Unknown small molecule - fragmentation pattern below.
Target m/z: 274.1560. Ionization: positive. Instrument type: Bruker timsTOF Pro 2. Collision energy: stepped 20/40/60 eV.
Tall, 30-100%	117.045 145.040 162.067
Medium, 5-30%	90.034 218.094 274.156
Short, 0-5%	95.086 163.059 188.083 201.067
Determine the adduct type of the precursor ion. [M+H]+
Theoretical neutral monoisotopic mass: 273.1477
Parent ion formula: C15H20N3O2+
MS2 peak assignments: 162.067 C8H8N3O+; 145.040 C8H5N2O+; 117.045 C7H5N2+
Q: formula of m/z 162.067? C8H8N3O+
Lost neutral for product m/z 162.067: C7H12O
Formula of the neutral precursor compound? C15H19N3O2
Compute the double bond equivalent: 8
Key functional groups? amide, pyridine
Give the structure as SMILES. CC1(C)CC(NC(=O)c2cc3cccnc3[nH]2)CCO1
